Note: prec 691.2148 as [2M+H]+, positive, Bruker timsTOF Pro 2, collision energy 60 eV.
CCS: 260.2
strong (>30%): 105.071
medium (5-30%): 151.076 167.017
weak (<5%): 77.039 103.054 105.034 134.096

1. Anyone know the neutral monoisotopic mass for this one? 345.1035
2. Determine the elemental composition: C18H19NO4S
3. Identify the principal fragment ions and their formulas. 167.017 C8H7O2S+, 105.071 C8H9+
4. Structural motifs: carboxylic acid; amide; benzene ring; thiophene
5. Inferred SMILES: Cc1ccc(CN(CC(=O)O)C(=O)c2cc3c(s2)CCOC3)cc1
